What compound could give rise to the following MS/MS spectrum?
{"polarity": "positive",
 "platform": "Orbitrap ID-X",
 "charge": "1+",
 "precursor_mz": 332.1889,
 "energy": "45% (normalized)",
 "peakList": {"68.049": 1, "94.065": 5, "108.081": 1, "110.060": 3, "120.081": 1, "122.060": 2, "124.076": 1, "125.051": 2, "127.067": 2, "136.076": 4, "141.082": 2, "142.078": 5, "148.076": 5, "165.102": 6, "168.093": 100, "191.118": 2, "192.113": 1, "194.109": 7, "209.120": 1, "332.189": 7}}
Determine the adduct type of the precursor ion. [M+H]+
Formula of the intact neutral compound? C17H22FN5O
SMILES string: Cc1nc(C)c(F)c(N2CCN(Cc3ccn(C)c(=O)c3)CC2)n1
